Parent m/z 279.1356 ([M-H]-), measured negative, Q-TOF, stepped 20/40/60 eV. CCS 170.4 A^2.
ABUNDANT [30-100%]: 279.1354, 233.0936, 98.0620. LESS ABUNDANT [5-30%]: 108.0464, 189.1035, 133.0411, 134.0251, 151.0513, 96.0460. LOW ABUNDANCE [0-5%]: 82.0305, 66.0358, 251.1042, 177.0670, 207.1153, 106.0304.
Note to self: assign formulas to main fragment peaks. 233.0936 C12H13N2O3-, 108.0464 C6H6NO-, 98.0620 C5H8NO-
Label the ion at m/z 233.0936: C12H13N2O3-
What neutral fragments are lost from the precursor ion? C2H6O (ethanol) to 233.0936
Neutral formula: C14H20N2O4
Q: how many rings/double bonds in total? 6
Substructures: ester; amide; pyridine
Canonical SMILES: c1(=O)[nH]c(C)ccc1C(=O)NC(C)CCC(=O)OCC
